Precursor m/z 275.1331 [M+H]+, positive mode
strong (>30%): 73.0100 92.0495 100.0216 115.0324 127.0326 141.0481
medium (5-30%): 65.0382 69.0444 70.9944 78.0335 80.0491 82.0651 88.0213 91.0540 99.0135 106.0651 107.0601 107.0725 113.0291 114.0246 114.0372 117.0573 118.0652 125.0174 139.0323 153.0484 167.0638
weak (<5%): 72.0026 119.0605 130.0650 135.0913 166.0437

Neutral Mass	274.1252
Candidate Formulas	C14H18N4S (+2.2 ppm), C10H18N4O5 (-6.9 ppm), C6H14F4N8 (-7.0 ppm), C16H16F2N2 (-8.5 ppm); 17 CHNOPSFCl formulas within 10 ppm
Formula	C14H18N4S
Fragments	141.0481 C6H9N2S+; 127.0326 C5H7N2S+; 115.0324 C4H7N2S+; 100.0216 C4H6NS+; 92.0495 C6H6N+
Rdbe	8
Smiles	Cc1csc(N2CCN(Cc3ccccn3)CC2)n1
Instrument	Bruker timsTOF Pro 2
Collision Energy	60 eV
Ccs	165.5
